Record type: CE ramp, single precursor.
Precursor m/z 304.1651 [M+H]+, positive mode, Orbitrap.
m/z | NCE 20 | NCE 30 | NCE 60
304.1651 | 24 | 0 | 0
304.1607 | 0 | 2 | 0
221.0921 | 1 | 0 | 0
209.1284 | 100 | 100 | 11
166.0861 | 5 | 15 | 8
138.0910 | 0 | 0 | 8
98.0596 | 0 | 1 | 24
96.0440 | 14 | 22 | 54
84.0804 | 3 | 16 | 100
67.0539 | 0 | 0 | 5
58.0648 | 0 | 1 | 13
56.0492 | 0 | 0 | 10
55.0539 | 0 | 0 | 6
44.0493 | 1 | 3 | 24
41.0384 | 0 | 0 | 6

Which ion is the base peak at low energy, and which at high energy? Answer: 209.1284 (C11H17N2O2+) and 84.0804 (C5H10N+), respectively.
FORMULA: C16H21N3O3
SMILES: CN1CC(C(=O)N2CCC(Oc3ccccn3)CC2)CC1=O
